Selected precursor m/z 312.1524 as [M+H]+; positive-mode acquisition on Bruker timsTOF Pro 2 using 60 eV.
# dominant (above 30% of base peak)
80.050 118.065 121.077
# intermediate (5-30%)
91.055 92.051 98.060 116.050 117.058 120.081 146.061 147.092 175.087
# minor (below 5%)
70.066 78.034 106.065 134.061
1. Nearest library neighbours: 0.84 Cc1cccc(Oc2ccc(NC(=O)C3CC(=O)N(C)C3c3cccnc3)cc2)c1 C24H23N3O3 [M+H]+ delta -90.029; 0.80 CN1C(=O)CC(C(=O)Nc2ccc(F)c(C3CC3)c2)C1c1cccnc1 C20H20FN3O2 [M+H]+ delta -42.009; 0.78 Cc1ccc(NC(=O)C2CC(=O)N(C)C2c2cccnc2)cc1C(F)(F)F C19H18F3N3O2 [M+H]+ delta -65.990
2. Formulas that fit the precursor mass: C12H20F3N3O3 (-1.8 ppm), C15H19F2N3O2 (+1.9 ppm), C10H20ClF2N7 (+4.6 ppm), C18H18FN3O (+5.6 ppm), C9H22ClN7O3 (-6.9 ppm); 27 CHNOPSFCl formulas within 10 ppm
3. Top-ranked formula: C15H19F2N3O2
4. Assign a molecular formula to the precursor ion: C15H20F2N3O2+
5. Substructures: amide, lactam, pyridine
6. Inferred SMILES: CN1C(=O)CC(C(=O)NCCC(C)(F)F)C1c1cccnc1
